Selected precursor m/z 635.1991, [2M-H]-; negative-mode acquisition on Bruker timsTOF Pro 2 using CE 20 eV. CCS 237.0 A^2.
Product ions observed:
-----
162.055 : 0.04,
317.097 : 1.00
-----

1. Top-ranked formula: C16H18N2O3S
2. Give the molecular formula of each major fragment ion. 162.055 C9H8NO2-
3. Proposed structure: O=C(NCCc1cccc(O)c1)c1cnc(C2CCCO2)s1
4. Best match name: N-[2-(3-hydroxyphenyl)ethyl]-2-(oxolan-2-yl)-1,3-thiazole-5-carboxamide
